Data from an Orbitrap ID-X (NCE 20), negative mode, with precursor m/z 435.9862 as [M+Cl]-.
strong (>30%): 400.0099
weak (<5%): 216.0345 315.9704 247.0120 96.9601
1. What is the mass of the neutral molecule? 401.0172
2. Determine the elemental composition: C17H12ClN5OS2
3. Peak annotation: 400.0099 C17H11ClN5OS2-, 216.0345 C9H6N5S-
4. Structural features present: amide; thioether; benzene ring; aryl chloride
5. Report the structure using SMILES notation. O=C(CSc1ccc(Cl)cc1)Nc1ccc(-c2nn3cnnc3s2)cc1
